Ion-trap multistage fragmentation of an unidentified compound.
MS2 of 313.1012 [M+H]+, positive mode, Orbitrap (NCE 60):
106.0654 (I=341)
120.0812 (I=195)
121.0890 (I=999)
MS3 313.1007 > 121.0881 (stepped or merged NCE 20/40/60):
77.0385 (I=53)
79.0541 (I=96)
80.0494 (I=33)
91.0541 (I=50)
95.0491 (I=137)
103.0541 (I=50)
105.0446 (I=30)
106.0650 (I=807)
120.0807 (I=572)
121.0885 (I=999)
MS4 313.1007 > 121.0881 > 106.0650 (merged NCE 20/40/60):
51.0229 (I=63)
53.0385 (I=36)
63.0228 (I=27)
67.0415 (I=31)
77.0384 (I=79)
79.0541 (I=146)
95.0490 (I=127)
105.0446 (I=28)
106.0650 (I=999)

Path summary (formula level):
C17H17N2O2S+ -(C9H6NO2S)-> C8H11N+ -(CH3)-> C7H8N+
1. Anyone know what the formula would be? C17H16N2O2S
2. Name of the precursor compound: N-(2,4-dimethylphenyl)-8-quinolinesulfonamide
3. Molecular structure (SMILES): Cc1ccc(NS(=O)(=O)c2cccc3cccnc23)c(C)c1
